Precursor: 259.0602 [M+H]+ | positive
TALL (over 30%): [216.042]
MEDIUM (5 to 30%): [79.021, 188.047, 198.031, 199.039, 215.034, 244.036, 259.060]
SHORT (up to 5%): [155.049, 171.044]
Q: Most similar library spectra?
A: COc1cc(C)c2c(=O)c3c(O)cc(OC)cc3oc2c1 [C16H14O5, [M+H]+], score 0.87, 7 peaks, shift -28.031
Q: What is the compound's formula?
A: C14H10O5
Q: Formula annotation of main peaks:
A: 216.042 C12H8O4+, 215.034 C12H7O4+, 199.039 C12H7O3+
Q: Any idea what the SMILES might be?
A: COc1cc(O)c2c(=O)c3cc(O)ccc3oc2c1
Q: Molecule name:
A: Gentisin
Q: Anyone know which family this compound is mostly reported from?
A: Gentianaceae
Q: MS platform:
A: Orbitrap ID-X
Q: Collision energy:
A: NCE 60%
